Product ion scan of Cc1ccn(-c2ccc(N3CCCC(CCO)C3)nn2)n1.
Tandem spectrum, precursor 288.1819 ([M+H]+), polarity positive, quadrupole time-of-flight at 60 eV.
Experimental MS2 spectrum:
77.0386 | 34
79.0293 | 100
81.0445 | 27
82.0528 | 20
83.0604 | 57
93.0450 | 47
118.0528 | 29
119.0474 | 24
120.0566 | 67
131.0605 | 33
133.0764 | 21
146.0716 | 39
188.0938 | 35
200.0941 | 19
CCS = 168.8
